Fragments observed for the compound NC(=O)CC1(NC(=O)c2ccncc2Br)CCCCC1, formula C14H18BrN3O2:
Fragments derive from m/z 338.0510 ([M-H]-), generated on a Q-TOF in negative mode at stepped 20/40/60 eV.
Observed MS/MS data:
78.919 47.2 "Br-"
155.945 3.8 "C5H3BrN-"
181.098 56.2 "C9H13N2O2-"
198.951 10.0 "C6H4BrN2O-"
279.015 3.6 "C12H12BrN2O-"
338.051 100.0 "C14H17BrN3O2-"
